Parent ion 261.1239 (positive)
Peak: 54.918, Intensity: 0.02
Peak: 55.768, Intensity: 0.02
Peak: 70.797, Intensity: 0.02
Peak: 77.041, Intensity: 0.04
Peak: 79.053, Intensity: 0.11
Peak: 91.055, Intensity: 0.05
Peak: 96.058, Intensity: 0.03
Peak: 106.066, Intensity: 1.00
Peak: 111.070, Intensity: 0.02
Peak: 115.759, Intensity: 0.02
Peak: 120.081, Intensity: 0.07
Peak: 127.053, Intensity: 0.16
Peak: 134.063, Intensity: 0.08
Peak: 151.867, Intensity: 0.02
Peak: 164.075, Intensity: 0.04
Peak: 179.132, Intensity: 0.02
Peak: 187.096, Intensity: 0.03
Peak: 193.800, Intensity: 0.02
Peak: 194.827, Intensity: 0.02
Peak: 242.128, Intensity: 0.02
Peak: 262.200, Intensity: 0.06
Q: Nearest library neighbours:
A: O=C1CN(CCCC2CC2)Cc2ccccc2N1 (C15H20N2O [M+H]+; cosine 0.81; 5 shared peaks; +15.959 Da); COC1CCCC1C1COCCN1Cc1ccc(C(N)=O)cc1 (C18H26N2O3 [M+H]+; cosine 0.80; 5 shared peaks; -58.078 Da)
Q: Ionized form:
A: [M+H-NH3]+
Q: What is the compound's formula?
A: C14H19N3O3
Q: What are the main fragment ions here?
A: 106.066 C7H8N+, 91.055 C7H7+, 77.041 C6H5+
Q: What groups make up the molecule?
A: amide; methoxy; pyridine; pyrrolidine
Q: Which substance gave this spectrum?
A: (2S,4S)-1-(4-ethylpyridine-2-carbonyl)-4-methoxypyrrolidine-2-carboxamide
Q: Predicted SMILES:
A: c1(C(=O)N2CC(OC)CC2C(N)=O)cc(CC)ccn1
Q: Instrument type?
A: Bruker timsTOF Pro 2
Q: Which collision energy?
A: 40 eV
Q: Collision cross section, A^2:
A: 162.8
